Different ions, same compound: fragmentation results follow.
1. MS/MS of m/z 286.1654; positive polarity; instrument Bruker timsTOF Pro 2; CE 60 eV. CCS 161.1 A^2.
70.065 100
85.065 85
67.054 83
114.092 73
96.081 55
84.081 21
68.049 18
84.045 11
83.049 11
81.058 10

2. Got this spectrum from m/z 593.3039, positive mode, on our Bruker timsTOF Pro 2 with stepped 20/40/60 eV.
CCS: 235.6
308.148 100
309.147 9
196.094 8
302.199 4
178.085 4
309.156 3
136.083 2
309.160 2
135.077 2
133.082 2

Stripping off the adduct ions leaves 285.1581 from 286.1654 as [M+H]+; 285.1573 from 593.3039 as [2M+Na]+.
Formula	C14H23NO5
Fragments	from the [M+H]+ precursor, 114.092 C6H12NO+, 96.081 C6H10N+, 85.065 C5H9O+, 70.065 C4H8N+, 67.054 C5H7+
Smiles	OC(=O)CCN(CC1CCCO1)C(=O)C1CCCOC1
